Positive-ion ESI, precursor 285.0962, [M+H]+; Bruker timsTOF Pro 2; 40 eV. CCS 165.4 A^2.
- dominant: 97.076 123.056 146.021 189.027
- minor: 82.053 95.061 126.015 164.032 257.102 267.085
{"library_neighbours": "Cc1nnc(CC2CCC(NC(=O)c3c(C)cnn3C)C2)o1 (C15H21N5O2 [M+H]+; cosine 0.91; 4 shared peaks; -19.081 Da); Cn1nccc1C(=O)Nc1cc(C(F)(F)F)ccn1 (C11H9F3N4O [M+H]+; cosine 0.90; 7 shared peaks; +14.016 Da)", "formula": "C12H11F3N4O", "smiles": "Cc1cc(C(=O)Nc2cc(C(F)(F)F)ccn2)n(C)n1"}
